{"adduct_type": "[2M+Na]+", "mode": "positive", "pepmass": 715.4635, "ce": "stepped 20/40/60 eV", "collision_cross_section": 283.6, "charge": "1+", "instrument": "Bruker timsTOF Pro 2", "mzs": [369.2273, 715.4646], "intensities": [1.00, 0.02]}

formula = C19H30N4O2
fragments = 369.2273 C19H30N4NaO2+
